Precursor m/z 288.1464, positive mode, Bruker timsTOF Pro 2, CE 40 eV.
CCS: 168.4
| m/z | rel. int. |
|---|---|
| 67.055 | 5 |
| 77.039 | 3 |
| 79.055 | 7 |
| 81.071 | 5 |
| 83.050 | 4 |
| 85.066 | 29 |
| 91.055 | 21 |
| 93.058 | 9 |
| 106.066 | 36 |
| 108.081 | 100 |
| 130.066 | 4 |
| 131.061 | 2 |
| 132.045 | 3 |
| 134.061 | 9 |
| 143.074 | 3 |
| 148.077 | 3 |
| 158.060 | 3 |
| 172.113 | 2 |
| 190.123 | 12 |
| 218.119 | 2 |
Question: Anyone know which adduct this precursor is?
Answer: [M+H]+
Question: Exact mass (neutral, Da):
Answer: 287.1382
Question: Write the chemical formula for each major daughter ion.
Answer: 190.123 C12H16NO+, 134.061 C8H8NO+, 108.081 C7H10N+, 106.066 C7H8N+, 93.058 C6H7N+, 91.055 C7H7+, 85.066 C5H9O+, 79.055 C6H7+
Question: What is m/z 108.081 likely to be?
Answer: C7H10N+
Question: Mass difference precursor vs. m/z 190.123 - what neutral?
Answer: C2H2N4O
Question: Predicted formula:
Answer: C14H17N5O2
Question: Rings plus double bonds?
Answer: 9
Question: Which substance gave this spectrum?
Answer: rac-(2R,5R)-5-methyl-N-{3-[(2H-1,2,3,4-tetrazol-5-yl)methyl]phenyl}oxolane-2-carboxamide
Question: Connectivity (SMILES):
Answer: CC1CCC(C(=O)Nc2cccc(Cc3nn[nH]n3)c2)O1
